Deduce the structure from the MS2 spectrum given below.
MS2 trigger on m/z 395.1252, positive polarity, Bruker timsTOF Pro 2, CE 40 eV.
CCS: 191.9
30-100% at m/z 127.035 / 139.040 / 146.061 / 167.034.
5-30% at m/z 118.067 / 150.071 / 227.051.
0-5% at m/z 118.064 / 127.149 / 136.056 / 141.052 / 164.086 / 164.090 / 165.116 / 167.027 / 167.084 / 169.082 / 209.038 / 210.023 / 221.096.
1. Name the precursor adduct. [M+H]+
2. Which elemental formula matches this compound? C19H20F2N2O3S
3. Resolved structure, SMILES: CC(C)C(NS(=O)(=O)c1ccc2c(c1)C(=O)NCC2)c1ccc(F)cc1F
